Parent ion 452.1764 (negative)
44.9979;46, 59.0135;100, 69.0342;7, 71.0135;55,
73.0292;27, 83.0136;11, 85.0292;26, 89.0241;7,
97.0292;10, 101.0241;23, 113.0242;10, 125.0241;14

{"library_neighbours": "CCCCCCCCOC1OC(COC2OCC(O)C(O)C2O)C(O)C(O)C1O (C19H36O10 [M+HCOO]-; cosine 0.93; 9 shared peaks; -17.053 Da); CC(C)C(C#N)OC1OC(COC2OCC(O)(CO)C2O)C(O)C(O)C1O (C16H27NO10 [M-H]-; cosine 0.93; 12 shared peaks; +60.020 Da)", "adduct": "[M+HCOO]-", "neutral_mass": "407.1791", "candidate_formulas": "C15H31F2NO7S (-1.8 ppm), C17H29NO10 (-2.3 ppm), C13H25F4N5O5 (-2.4 ppm), C23H26N3O2P (+4.7 ppm); 55 CHNOPSFCl formulas within 5 ppm", "formula": "C17H29NO10", "class": "Carbohydrates and carbohydrate conjugates", "smiles": "CC(C)C(C#N)OC1OC(COC2OC(C)C(O)C(O)C2O)C(O)C(O)C1O", "instrument": "Orbitrap ID-X", "collision_energy": "NCE 60"}
